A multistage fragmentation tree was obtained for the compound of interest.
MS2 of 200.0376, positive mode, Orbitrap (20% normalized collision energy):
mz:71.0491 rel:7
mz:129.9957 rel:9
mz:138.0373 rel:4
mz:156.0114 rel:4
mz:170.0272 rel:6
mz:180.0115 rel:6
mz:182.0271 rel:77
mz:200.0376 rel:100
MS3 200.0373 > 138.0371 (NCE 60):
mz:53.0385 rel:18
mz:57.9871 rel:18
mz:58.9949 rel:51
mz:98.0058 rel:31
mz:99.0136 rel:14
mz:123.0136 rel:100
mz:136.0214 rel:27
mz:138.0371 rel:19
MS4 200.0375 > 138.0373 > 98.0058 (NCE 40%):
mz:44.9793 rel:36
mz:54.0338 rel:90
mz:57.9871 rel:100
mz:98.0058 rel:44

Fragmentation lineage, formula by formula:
C8H10NO3S+ -(CH2O3)-> C7H8NS+ -(C3H4)-> C4H4NS+
Q: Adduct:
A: [M+H]+
Q: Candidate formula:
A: C8H9NO3S
Q: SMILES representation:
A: O=C(O)c1cnc(C2CCCO2)s1
